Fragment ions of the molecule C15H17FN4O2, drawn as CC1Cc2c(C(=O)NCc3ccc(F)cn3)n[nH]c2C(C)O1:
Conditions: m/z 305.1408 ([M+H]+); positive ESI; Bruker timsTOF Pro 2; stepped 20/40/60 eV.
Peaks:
intense at m/z 110.041 [C6H5FN+] 135.056 179.082 [C9H11N2O2+] 287.131 [C15H16FN4O+] 305.142 [C15H18FN4O2+].
moderate at m/z 77.040 127.067 [C6H8FN2+].
faint at m/z 80.051 83.030 269.120 [C15H14FN4+].
